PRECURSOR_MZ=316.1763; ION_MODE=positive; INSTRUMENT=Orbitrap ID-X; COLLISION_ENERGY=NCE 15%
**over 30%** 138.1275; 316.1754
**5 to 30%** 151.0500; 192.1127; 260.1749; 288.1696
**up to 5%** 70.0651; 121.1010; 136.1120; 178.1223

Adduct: [M+H]+
Formula: C16H21N5O2
Smiles: Cc1cn2nnc(C(=O)N3CCCC3C3CCCC3)c2c(=O)[nH]1
